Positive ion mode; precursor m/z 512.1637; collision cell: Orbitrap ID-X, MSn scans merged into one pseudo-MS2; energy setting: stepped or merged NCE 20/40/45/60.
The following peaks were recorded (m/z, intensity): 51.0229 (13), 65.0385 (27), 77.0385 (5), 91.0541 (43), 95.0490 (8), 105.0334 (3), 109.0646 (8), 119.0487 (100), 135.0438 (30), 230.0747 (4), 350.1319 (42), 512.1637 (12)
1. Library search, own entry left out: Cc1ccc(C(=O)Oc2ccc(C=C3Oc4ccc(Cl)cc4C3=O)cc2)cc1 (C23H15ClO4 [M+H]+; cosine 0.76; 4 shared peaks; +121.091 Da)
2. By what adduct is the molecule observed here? [M+H]+
3. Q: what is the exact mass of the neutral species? 511.1566
4. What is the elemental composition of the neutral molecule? C29H25N3O4S
5. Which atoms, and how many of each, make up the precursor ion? C29H26N3O4S+
6. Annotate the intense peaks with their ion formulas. 350.1319 C20H20N3OS+; 119.0487 C8H7O+; 91.0541 C7H7+
7. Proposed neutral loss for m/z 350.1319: C9H6O3
8. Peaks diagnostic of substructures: 135.0438 = methylenedioxybenzyl or methoxybenzoyl, 105.0334 = benzoyl, 91.0541 = benzyl/tropylium, 77.0385 = phenyl
9. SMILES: Cc1ccccc1C(=O)N1CCc2cc(-c3nc(NC(=O)Cc4ccc5c(c4)OCO5)sc3C)ccc21
